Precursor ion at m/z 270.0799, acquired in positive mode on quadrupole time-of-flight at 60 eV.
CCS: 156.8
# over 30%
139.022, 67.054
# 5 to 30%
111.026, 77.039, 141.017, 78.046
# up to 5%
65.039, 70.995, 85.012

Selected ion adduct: [M+H]+. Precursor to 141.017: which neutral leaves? C6H11NS. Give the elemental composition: C12H15NO4S. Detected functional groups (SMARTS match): carboxylic acid, amide, morpholine, thiophene. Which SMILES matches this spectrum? Cc1cc(C(=O)N2CCOC(C(=O)O)C2)sc1C. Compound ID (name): 4-(4,5-dimethylthiophene-2-carbonyl)morpholine-2-carboxylic acid.
